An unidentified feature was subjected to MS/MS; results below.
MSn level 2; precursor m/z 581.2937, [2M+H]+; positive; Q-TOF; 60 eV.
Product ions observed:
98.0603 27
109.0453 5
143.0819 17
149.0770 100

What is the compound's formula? C16H19FN2O2. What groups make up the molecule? amide; lactam; benzene ring; aryl fluoride. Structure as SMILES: C1(=O)CCCC(C(=O)NC2CCCc3cc(F)ccc32)N1. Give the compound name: (2R)-N-[(1S)-6-fluoro-1,2,3,4-tetrahydronaphthalen-1-yl]-6-oxopiperidine-2-carboxamide.
